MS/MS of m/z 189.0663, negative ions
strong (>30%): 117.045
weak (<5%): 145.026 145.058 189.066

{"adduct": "[M-H]-", "neutral_mass": "190.0742", "candidate_formulas": "C5H11ClN6 (+1.1 ppm), C5H10F4N2O (+3.4 ppm), C10H10N2O2 (-3.4 ppm)", "formula": "C10H10N2O2", "groups": "carboxylic acid; benzene ring; imidazole", "smiles": "OC(=O)CCn1cnc2ccccc21", "instrument": "Orbitrap ID-X", "collision_energy": "NCE 20%"}
